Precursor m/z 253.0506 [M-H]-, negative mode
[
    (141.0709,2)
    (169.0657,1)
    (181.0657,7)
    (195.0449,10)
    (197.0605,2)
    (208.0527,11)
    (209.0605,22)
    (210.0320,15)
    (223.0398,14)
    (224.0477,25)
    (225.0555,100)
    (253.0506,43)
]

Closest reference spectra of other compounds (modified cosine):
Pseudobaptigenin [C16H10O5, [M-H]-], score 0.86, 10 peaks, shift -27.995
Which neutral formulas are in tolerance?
C15H10O4 (-0.1 ppm), C13H12F2OS (+0.7 ppm), C7H12ClFN4O3 (-1.3 ppm), C7H14N2O6S (+2.4 ppm); 15 CHNOPSFCl formulas within 5 ppm
State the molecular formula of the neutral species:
C15H10O4
Which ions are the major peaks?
225.0555 C14H9O3-, 224.0477 C14H8O3-, 209.0605 C14H9O2-
Class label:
Benzenoids > Anthracenes
Library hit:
Rubiadin
Molecular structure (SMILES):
Cc1c(O)cc2c(c1O)C(=O)c1ccccc1C2=O
Which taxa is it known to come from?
Morinda citrifolia, Rubia tinctorum, among others
Which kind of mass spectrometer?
Orbitrap ID-X, MSn scans merged into one pseudo-MS2
Energy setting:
NCE 20/40/60 merged
